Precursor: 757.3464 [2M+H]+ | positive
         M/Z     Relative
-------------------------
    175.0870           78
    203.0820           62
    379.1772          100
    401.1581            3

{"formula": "C21H22N4O3", "smiles": "CCn1c(=O)n(CC(=O)Nc2cccc(C3CCC(=O)N3)c2)c2ccccc21", "instrument": "Bruker timsTOF Pro 2", "collision_energy": "stepped 20/40/60 eV", "ccs": "261.6"}
